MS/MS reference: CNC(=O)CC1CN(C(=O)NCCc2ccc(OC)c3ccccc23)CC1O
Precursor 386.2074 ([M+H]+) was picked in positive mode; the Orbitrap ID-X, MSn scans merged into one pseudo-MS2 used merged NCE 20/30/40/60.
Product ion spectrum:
pk 68.0494 848 C4H6N+
pk 82.0650 393 C5H8N+
pk 98.0599 316 C5H8NO+
pk 110.0600 553 C6H8NO+
pk 128.0705 412 C6H10NO2+
pk 153.0698 298 C12H9+
pk 159.1127 1000 C7H15N2O2+
pk 170.0726 372 C12H10O+
